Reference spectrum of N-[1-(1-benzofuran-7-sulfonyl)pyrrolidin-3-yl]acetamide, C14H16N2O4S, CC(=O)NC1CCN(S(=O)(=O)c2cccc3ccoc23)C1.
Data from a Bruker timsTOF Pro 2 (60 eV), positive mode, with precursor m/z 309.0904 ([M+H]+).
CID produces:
117.034/60 [C8H5O+],89.039/100 [C7H5+],69.057/2 [C4H7N+],68.049/5 [C4H6N+],63.023/3
Ion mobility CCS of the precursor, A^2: 161.3
